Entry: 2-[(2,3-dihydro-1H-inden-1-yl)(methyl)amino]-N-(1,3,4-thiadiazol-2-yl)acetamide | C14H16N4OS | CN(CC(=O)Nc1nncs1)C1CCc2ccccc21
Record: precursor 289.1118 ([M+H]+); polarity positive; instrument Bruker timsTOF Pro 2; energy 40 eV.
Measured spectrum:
91.055 6
102.013 28
115.055 13
117.071 100
